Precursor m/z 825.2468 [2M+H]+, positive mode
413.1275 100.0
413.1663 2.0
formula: C20H20N4O4S
rdbe: 13
instrument: Bruker timsTOF Pro 2
collision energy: 40 eV
ccs: 277.0
